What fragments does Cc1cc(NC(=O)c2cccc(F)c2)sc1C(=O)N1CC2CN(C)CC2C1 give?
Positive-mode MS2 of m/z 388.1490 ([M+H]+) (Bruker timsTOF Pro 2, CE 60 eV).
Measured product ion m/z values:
95.030:30[C6H4F+] 123.025:100[C7H4FO+] 127.124:5[C7H15N2+] 262.034:5[C13H9FNO2S+]
